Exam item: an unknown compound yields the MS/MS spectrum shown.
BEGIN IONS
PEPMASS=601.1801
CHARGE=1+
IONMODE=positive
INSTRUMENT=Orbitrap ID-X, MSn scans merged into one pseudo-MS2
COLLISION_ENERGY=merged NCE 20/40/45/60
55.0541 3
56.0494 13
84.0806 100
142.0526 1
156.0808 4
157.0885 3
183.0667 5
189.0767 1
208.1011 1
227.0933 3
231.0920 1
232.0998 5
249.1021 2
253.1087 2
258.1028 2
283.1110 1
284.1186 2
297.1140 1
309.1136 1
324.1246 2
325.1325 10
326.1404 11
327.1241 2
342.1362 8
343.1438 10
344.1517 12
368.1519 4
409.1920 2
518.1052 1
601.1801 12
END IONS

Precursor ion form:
[M+H]+
What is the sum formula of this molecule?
C31H29ClN6O3S
Structure, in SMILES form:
C1CCC(Nc2nccc(-c3cccnc3Oc3c(C)ccc4c(NS(=O)(=O)c5ccccc5Cl)cccc34)n2)CN1
What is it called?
Kira8
